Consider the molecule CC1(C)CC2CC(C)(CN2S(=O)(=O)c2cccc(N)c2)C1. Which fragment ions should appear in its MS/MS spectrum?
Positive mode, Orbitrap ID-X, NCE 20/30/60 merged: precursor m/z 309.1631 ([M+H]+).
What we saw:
#m/z (Th);abundance
81.0697;0.42
92.0492;0.66
95.0853;0.45
110.0597;0.66
137.1325;0.76
156.0114;0.59
185.0380;0.70
309.1633;1.00
